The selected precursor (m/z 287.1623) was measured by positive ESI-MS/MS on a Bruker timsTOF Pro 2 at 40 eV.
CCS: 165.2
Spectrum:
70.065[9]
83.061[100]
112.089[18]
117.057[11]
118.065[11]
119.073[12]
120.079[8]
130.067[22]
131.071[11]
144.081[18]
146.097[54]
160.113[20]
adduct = [M+H]+
fragments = 160.113 C11H14N+; 146.097 C10H12N+; 144.081 C10H10N+; 130.067 C9H8N+; 83.061 C4H7N2+
formula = C14H18N6O
groups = amide; aniline nitrogen; benzene ring
smiles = CC(CNC(=O)Cn1cnnn1)N1CCc2ccccc21
